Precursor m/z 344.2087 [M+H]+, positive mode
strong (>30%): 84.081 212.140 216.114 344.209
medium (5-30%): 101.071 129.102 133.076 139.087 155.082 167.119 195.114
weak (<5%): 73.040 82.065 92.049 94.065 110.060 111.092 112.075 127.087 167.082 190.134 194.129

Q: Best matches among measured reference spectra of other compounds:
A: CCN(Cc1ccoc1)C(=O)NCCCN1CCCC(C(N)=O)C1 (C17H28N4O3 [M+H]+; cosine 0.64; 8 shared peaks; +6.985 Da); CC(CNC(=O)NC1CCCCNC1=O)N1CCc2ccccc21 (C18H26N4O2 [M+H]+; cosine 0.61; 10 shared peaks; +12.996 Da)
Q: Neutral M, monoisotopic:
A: 343.2008
Q: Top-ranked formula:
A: C18H25N5O2
Q: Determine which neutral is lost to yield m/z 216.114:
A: C6H12N2O
Q: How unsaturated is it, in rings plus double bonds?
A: 9
Q: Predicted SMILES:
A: c1cccc2c1nc(C)n2CCCNC(=O)NC1CCCCNC1=O
Q: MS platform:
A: Bruker timsTOF Pro 2
Q: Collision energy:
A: stepped 20/40/60 eV
Q: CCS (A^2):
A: 175.3
